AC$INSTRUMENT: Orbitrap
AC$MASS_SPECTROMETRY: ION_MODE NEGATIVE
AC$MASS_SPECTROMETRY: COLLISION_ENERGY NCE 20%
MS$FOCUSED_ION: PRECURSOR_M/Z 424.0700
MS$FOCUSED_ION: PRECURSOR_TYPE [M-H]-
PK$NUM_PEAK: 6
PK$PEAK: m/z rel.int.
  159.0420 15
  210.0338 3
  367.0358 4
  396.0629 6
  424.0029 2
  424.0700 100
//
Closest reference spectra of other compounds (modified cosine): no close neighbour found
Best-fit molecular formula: C17H14F3N5O3S
The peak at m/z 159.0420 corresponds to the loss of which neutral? C9H7N5O3S
Groups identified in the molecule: amide, sulfonamide, benzene ring, trifluoromethyl
Structure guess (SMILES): Cn1nnnc1-c1cccc(S(=O)(=O)NC(=O)Cc2ccc(C(F)(F)F)cc2)c1
